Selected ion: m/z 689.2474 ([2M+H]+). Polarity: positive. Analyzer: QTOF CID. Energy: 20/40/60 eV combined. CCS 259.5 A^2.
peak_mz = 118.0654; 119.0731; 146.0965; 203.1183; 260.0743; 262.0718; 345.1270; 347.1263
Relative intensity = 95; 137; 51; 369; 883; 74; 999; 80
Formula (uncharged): C18H20N2O3S. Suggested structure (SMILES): O=C(CNc1cccc(CS(=O)(=O)c2ccccc2)c1)NC1CC1.
